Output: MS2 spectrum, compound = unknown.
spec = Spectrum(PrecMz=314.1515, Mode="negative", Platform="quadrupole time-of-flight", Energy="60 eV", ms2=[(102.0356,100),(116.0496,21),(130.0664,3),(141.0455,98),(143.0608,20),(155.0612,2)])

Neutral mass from [M-H]-: 314.1515 + 1.0073 = 315.1588 Da.
Against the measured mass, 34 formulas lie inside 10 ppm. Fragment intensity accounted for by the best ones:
C8H23FN7O3P +1.2 ppm, 91%
C17H21N3O3 +1.5 ppm, 100%
C15H26NO4P -3.7 ppm, 92%
C13H25F3NO2P +4.0 ppm, 82%
C15H18FN7 -6.3 ppm, 100%
Same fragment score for C17H21N3O3 and C15H18FN7; reported formula C17H21N3O3 (error +1.5 ppm, RDBE 9).
Working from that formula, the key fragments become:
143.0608 C9H7N2-, loss of C8H13NO3
141.0455 C9H5N2-, loss of C8H15NO3
130.0664 C9H8N-, loss of C8H12N2O3
116.0496 C8H6N-, loss of C9H14N2O3
102.0356 C7H4N-, loss of C10H16N2O3
Fragments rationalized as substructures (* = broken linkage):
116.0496 *Cc1cccc(C#N)c1
102.0356 *c1cccc(C#N)c1
This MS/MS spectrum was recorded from C1CN(C2(C(=O)O)CCOC2)CCN1Cc1cccc(C#N)c1, which has the formula C17H21N3O3.
